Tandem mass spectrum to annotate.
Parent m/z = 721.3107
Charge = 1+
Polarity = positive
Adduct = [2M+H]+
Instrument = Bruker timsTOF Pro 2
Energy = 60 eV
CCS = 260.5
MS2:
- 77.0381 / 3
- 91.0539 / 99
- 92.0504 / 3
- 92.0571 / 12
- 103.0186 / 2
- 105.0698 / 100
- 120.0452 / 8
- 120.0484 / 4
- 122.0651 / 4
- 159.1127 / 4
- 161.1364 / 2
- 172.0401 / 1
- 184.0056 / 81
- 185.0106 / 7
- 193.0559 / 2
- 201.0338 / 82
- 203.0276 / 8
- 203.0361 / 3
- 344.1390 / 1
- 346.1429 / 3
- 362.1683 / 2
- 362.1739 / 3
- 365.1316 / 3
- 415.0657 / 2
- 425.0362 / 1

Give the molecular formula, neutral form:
C19H24N2O3S
What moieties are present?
amide, sulfonamide, benzene ring
Structure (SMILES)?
CC(C)C(CNS(=O)(=O)c1cccc(C(N)=O)c1)Cc1ccccc1
